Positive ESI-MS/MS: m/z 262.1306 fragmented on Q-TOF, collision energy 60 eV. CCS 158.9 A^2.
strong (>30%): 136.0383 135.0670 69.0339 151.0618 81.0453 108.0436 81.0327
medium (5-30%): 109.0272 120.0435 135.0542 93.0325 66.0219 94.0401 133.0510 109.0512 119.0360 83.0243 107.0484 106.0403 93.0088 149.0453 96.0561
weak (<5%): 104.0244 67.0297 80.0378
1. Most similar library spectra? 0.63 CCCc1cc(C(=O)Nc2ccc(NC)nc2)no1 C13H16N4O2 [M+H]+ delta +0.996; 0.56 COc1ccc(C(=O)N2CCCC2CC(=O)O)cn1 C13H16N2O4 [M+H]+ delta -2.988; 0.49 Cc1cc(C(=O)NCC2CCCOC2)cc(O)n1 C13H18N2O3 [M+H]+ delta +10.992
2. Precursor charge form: [M+H]+
3. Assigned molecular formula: C12H15N5O2
4. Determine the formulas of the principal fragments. 136.0383 C7H6NO2+, 135.0670 C6H7N4+, 69.0339 C4H5O+
5. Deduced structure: CNc1cnc(-c2noc(CC3CCOC3)n2)cn1
